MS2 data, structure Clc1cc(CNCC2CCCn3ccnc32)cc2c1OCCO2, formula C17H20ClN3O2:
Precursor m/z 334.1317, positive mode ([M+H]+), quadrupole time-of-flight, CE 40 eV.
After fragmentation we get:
183.021 ; intensité 100
165.010 ; intensité 3
157.006 ; intensité 7
155.026 ; intensité 7
123.092 ; intensité 3
91.055 ; intensité 3
